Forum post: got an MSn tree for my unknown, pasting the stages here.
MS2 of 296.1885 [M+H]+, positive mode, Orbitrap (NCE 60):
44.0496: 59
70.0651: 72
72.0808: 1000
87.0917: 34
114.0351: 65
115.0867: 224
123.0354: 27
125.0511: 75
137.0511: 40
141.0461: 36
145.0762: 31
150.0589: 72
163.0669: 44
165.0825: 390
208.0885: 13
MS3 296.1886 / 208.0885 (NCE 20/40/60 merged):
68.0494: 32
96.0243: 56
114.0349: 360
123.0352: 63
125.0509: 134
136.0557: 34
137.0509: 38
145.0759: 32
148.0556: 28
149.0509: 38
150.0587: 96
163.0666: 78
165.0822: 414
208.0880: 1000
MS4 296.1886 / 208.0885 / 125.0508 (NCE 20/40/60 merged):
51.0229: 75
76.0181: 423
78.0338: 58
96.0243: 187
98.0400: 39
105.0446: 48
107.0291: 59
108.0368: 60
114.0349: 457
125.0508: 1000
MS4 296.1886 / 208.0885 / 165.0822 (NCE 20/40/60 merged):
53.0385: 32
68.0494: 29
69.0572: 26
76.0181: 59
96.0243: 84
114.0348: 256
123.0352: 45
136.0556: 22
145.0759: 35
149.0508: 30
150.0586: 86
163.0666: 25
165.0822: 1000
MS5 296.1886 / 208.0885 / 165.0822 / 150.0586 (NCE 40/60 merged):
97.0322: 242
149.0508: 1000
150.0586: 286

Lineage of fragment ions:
C14H23FN5O+, minus C4H12N2 gives C10H11FN3O+, minus C4H5NO gives C6H6FN2+
C14H23FN5O+, minus C4H12N2 gives C10H11FN3O+, minus CHNO gives C9H10FN2+, minus CH3 gives C8H7FN2+
MolecularFormula: C14H22FN5O
Assigned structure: CN(C)CCNC(=O)NC1CCN(c2ncccc2F)C1
